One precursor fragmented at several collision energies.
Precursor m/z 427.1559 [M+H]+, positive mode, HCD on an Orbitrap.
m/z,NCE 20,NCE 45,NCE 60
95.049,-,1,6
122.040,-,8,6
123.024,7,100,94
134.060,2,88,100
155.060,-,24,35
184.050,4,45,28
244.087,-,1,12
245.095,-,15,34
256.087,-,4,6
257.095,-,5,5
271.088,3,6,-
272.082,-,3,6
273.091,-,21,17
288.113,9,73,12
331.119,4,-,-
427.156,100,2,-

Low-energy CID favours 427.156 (C25H20FN4O2+), whereas high-energy CID favours 134.060 (C8H8NO+).
- Assign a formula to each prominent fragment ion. 288.113 C18H14N3O+; 244.087 C16H10N3+; 184.050 C10H6N3O+; 155.060 C10H7N2+; 134.060 C8H8NO+; 123.024 C7H4FO+
- What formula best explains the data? C25H19FN4O2
- Resolved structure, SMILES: COc1ccc(C2=NN(C(=O)c3ccccc3F)C(c3ccc4nccnc4c3)C2)cc1
